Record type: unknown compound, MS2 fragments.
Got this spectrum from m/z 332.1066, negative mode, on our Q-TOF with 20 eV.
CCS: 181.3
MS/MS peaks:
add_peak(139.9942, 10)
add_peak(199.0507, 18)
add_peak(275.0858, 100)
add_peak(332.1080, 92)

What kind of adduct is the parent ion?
[M-H]-
Exact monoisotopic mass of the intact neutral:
333.1147
Which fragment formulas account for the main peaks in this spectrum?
275.0858 C14H15N2O2S-
What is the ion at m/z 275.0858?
C14H15N2O2S-
Neutral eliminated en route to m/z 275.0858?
C2H3NO
What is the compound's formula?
C16H19N3O3S
Give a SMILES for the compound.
CNC(=O)c1ccc(S(=O)(=O)N2CCn3cccc3C2C)cc1
